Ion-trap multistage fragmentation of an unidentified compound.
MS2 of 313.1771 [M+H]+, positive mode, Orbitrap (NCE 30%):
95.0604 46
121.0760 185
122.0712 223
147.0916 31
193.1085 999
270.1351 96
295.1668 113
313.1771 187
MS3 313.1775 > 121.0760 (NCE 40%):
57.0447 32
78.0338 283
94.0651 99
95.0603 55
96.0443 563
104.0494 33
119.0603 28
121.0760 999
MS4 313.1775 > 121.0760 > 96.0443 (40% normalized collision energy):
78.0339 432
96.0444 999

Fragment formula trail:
C16H21N6O+ -(C9H12N4O)-> C7H9N2+
Q: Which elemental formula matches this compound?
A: C16H20N6O
Q: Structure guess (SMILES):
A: CNc1nc(C)cc(C(=O)N2CCN(c3ccccn3)CC2)n1
